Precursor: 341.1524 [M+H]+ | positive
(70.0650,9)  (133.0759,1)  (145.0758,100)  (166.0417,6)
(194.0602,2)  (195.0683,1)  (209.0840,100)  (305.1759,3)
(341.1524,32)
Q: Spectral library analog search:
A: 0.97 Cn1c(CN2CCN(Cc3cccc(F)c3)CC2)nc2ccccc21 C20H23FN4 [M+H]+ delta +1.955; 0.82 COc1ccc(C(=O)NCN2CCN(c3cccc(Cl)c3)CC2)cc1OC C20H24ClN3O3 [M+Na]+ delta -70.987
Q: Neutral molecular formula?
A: C19H21ClN4
Q: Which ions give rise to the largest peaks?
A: 209.0840 C11H14ClN2+, 166.0417 C9H9ClN+, 145.0758 C9H9N2+, 70.0650 C4H8N+
Q: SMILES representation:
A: Cn1c(CN2CCN(c3cccc(Cl)c3)CC2)nc2ccccc21
Q: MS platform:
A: Orbitrap ID-X
Q: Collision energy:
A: NCE 30%
